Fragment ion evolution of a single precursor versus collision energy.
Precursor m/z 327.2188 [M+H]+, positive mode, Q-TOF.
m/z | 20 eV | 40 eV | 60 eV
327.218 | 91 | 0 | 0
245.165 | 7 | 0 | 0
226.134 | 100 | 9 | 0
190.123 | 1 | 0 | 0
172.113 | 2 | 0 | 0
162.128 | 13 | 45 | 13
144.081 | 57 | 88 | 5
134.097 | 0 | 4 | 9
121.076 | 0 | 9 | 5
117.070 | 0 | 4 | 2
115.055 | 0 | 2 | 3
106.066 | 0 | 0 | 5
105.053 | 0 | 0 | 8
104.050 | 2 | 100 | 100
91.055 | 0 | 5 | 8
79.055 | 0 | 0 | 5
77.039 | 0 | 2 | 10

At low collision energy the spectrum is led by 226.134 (C14H16N3+); at high energy, 104.050 (C7H6N+) takes over.
Fragments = 226.134 C14H16N3+; 162.128 C11H16N+; 144.081 C10H10N+; 104.050 C7H6N+
Formula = C19H26N4O
Smiles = CCN(CC)C(=O)C(c1ccccc1)N1CC(n2cc(C)cn2)C1
